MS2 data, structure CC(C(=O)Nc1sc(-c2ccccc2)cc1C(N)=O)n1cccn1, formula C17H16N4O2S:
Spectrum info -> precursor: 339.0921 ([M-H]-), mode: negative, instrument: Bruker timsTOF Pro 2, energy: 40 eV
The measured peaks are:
67.031 <4> / 138.068 <14> / 140.051 <6> / 155.029 <2> / 172.022 <5> / 173.031 <20> / 174.039 <100> / 183.057 <66> / 200.018 <73> / 216.036 <5> / 228.048 <6> / 253.045 <23> / 296.087 <14> / 321.082 <20>
Collision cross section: 182.4
